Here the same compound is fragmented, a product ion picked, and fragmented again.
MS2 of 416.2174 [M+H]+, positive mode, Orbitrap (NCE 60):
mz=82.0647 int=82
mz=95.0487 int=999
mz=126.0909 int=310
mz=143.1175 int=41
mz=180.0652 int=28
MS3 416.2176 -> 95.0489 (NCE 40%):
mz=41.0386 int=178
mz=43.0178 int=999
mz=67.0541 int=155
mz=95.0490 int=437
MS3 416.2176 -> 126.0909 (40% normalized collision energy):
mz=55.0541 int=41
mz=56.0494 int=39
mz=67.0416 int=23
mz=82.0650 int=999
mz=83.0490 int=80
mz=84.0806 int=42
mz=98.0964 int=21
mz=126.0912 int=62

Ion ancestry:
C22H30N3O5+ -(C16H23N3O4)-> C6H7O+
C22H30N3O5+ -(C15H18N2O4)-> C7H12NO+
Question: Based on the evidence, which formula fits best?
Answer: C22H29N3O5
Question: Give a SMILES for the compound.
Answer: COC(=O)c1c(C)[nH]c(C(=O)N2CCC(CC(=O)NCc3ccc(C)o3)CC2)c1C
